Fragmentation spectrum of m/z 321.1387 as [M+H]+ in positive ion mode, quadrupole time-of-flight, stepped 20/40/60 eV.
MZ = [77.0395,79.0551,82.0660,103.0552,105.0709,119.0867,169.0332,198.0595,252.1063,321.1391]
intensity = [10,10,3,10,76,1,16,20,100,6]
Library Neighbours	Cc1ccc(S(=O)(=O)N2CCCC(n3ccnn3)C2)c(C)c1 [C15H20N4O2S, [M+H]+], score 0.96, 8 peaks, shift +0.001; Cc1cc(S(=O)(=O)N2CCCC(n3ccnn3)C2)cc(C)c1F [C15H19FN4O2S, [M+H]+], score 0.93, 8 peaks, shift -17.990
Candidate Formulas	C9H19F3N4O5 (+2.1 ppm), C15H20N4O2S (+2.3 ppm), C17H18F2N2O2 (-6.9 ppm), C9H20ClF3N6O (-7.8 ppm); 50 CHNOPSFCl formulas within 10 ppm
Formula	C15H20N4O2S
Diagnostic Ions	77.0395 = phenyl
Name	1-(2,5-dimethylbenzenesulfonyl)-3-(1H-1,2,3-triazol-1-yl)piperidine
Smiles	c1cnnn1C1CCCN(S(=O)(=O)c2cc(C)ccc2C)C1
